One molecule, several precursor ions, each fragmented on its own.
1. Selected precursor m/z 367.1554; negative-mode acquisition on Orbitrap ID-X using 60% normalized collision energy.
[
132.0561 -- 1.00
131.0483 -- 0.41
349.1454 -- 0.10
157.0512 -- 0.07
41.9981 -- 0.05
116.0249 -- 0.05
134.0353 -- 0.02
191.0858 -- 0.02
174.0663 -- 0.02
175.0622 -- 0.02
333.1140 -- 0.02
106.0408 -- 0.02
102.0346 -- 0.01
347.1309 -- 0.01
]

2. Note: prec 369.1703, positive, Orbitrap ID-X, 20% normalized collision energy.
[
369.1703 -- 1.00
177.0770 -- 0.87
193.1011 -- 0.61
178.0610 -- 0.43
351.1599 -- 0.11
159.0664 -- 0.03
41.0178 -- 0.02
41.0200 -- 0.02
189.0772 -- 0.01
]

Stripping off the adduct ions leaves 368.1627 from 367.1554 as [M-H]-; 368.1630 from 369.1703 as [M+H]+.
formula	C23H20N4O
fragments	from the [M-H]- precursor, 349.1454 C23H17N4-, 157.0512 C8H5N4-, 132.0561 C7H6N3-, 131.0483 C7H5N3-, 41.9981 CNO-
smiles	c12nccc(C(=O)N3CCc4ccccc4C3c3ccccc3)c1[nH]c(C)n2
